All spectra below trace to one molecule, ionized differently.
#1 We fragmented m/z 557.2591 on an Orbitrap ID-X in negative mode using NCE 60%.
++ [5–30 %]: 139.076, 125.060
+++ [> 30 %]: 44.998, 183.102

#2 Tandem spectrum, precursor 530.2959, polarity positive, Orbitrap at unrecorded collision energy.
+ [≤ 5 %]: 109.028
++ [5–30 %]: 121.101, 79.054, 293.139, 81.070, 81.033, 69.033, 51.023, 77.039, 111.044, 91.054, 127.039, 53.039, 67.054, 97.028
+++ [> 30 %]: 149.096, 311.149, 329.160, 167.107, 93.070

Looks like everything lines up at 512.2609 from 557.2591 as [M+HCOO]-, 512.2621 from 530.2959 as [M+NH4]+ neutral.
formula: C26H40O10
fragments: from the [M+HCOO]- precursor, 183.102 C10H15O3-, 139.076 C8H11O2-, 125.060 C7H9O2-, 44.998 CHO2-
np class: Terpenoids > Sesquiterpenoids
name: Cuniloside B
smiles: CC(C)(O)C1CC=C(C(=O)OCC2OC(OC(=O)C3=CCC(C(C)(C)O)CC3)C(O)C(O)C2O)CC1
